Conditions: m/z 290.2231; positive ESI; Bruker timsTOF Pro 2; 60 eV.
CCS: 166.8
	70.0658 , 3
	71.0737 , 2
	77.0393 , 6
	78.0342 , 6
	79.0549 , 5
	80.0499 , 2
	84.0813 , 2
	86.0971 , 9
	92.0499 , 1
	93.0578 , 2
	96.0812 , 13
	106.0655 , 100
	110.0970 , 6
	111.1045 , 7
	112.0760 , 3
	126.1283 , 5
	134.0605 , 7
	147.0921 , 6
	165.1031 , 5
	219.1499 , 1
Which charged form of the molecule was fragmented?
[M+H]+
Formula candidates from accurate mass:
C17H27N3O (+1.4 ppm), C14H28FN3O2 (-2.5 ppm), C10H24FN9 (+6.8 ppm); 5 CHNOPSFCl formulas within 10 ppm
Elemental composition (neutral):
C17H27N3O
Calculate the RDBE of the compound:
6
Which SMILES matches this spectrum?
CN(C(=O)CCc1ccncc1)C(C)(C)CN1CCCC1
